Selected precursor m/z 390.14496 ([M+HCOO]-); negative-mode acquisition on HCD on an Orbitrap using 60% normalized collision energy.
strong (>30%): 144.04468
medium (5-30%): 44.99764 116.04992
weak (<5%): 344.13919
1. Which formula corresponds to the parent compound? C21H19N3O2
2. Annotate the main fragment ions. 144.04468 C9H6NO-; 116.04992 C8H6N-
3. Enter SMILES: Cn1cc(CCNC(=O)c2cc(=O)[nH]c3ccccc23)c2ccccc21
